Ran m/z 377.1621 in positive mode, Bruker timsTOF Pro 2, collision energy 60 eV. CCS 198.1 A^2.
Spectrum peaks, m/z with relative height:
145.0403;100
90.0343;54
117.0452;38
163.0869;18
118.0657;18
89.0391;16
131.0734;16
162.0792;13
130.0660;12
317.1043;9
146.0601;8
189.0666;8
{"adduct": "[M+H]+", "formula": "C21H20N4O3", "smiles": "CCCN1C(=O)CCc2cc(NC(=O)c3n[nH]c4ccccc4c3=O)ccc21"}
